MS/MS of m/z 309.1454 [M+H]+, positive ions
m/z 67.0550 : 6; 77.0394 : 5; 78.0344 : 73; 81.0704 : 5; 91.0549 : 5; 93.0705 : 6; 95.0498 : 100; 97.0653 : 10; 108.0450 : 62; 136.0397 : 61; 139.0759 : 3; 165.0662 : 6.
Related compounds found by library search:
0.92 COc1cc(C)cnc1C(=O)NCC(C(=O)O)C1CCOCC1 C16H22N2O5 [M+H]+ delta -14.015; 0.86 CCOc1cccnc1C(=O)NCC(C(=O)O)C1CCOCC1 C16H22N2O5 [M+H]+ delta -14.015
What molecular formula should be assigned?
C15H20N2O5
Which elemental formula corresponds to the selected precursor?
C15H21N2O5+
Identify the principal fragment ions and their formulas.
108.0450 C6H6NO+; 95.0498 C6H7O+; 78.0344 C5H4N+
The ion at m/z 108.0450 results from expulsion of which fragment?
C9H15NO4
Structure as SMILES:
COc1cccnc1C(=O)NCC(C(=O)O)C1CCOCC1
Instrument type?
Bruker timsTOF Pro 2
Which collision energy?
40 eV
CCS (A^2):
171.1
